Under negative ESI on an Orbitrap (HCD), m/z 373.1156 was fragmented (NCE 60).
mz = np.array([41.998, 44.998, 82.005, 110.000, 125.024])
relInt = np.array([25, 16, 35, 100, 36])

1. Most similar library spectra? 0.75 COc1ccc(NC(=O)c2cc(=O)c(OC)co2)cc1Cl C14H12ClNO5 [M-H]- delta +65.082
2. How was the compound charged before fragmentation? [M+HCOO]-
3. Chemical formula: C16H16N4O4
4. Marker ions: 41.998 = cyanate
5. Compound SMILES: COc1coc(C(=O)NCCCc2nnc3ccccn23)cc1=O
